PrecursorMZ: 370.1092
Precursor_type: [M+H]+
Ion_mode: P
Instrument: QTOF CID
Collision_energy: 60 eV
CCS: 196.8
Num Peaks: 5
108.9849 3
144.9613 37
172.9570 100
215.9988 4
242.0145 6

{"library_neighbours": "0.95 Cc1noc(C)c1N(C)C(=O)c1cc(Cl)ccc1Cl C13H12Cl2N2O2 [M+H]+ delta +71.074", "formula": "C17H21Cl2N3O2", "smiles": "C(=O)(c1cc(Cl)cc(Cl)c1)N1CCN(CC(=O)N2CCCC2)CC1"}
